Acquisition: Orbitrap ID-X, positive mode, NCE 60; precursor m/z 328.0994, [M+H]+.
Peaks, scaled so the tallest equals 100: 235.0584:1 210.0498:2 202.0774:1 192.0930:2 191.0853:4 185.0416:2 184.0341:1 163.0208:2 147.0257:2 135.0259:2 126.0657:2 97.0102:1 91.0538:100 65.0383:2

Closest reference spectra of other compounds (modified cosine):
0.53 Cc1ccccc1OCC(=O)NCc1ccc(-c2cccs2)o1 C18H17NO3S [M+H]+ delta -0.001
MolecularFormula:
C18H17NO3S
Major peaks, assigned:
91.0538 C7H7+
Signature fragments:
91.0538 = benzyl/tropylium
Annotation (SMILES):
O=C(COCc1ccccc1)NCc1cc(-c2ccoc2)cs1
